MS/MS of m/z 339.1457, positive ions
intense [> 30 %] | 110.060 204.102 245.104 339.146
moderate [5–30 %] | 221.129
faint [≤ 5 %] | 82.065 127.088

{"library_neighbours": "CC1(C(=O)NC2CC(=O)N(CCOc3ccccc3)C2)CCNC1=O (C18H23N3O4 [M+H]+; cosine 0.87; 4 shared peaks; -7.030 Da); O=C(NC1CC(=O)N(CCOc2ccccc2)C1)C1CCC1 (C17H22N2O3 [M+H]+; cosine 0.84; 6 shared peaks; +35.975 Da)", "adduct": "[M+H]+", "neutral_mass": "338.1379", "formula": "C18H18N4O3", "precursor_ion": "C18H19N4O3+", "fragments": "245.104 C12H13N4O2+, 204.102 C12H14NO2+, 110.060 C6H8NO+", "smiles": "N#Cc1c[nH]c(C(=O)NC2CC(=O)N(CCOc3ccccc3)C2)c1", "instrument": "Bruker timsTOF Pro 2", "collision_energy": "20 eV", "ccs": "188.9"}
